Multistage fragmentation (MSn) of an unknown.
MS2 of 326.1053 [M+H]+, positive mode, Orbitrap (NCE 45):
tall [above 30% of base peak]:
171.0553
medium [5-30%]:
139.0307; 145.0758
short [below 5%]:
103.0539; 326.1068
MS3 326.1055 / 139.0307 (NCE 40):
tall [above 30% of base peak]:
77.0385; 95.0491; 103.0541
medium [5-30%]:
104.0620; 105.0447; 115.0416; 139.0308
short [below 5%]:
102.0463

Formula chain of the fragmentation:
C18H17ClN3O+, minus C10H9N3O gives C8H8Cl+
1. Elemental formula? C18H16ClN3O
2. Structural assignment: C(=O)(NCCc1ccc(Cl)cc1)c1cccn1-c1cccnc1
3. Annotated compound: N-[2-(4-CHLOROPHENYL)ETHYL]-1-(PYRIDIN-3-YL)-1H-PYRROLE-2-CARBOXAMIDE
